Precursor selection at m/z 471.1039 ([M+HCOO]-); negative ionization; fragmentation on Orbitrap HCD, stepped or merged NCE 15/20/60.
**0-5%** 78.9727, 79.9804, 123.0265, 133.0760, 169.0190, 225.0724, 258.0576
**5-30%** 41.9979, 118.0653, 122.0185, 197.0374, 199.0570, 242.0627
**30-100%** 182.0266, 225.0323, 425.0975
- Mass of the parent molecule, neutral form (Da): 426.1072
- Which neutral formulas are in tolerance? C15H27N2O6PS2 (+2.1 ppm), C11H20Cl2N10O4 (+2.6 ppm), C22H22N2O3S2 (-3.5 ppm), C16H21F3N2O6S (-3.6 ppm), C14H23N2O11P (+4.1 ppm); 138 CHNOPSFCl formulas within 5 ppm
- Predicted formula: C22H22N2O3S2
- What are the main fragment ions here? 425.0975 C22H21N2O3S2-; 225.0323 C9H9N2O3S-; 182.0266 C8H8NO2S-
- Diagnostic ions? 41.9979 = cyanate
- What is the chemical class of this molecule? Benzene and substituted derivatives / Benzenesulfonamides
- Give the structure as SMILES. NS(=O)(=O)c1ccc(CCNC(=O)C(Sc2ccccc2)c2ccccc2)cc1
